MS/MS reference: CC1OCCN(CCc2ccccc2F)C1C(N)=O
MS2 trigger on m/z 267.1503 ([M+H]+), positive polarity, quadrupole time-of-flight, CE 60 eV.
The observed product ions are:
m/e	rel_int	Ion
77.039	636	C6H5+
97.045	49	C6H6F+
98.061	45	C5H8NO+
101.039	27	C8H5+
102.047	55	C8H6+
103.055	999	C8H7+
121.045	28	C8H6F+
123.061	235	C8H8F+
